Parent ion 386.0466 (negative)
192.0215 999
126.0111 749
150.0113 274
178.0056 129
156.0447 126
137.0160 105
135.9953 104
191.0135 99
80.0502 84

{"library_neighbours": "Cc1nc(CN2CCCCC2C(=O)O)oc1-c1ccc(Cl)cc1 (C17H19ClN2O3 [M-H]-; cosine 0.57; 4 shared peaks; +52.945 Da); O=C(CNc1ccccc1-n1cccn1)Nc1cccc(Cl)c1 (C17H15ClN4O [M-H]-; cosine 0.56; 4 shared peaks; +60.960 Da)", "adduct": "[M-H]-", "formula": "C19H15Cl2N3O2", "fragments": "178.0056 C9H5ClNO-, 150.0113 C8H5ClN-, 137.0160 C8H6Cl-, 135.9953 C7H3ClN-, 126.0111 C6H5ClN-, 80.0502 C5H6N-", "smiles": "Cc1cc(C(=CNc2ccc(Cl)cc2)C(=O)Nc2ccc(Cl)cc2)on1", "name": "CCMI", "instrument": "Orbitrap ID-X", "collision_energy": "60% (normalized)"}
